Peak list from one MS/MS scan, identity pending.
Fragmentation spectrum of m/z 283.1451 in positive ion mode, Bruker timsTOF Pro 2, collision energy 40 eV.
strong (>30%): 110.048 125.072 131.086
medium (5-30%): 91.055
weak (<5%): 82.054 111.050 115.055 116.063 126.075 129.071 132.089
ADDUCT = [M+H]+
FORMULA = C17H18N2O2
SMILES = COc1cccnc1NC(=O)Cc1ccc2c(c1)CCC2
